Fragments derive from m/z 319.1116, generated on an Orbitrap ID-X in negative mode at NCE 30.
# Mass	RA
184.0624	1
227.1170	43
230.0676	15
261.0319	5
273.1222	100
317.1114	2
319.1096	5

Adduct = [M-H]-
Neutral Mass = 320.1195
Candidate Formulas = C13H24ClF3OS (+0.1 ppm), C14H22F2N2S2 (-1.2 ppm), C16H20N2O3S (-1.8 ppm), C12H23ClF2O5 (-4.2 ppm); 30 CHNOPSFCl formulas within 5 ppm
Formula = C16H20N2O3S
Groups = thioether; benzene ring; pyrimidine
Smiles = CCCOc1ccc(Cc2c(O)nc(SC)[nH]c2=O)cc1C
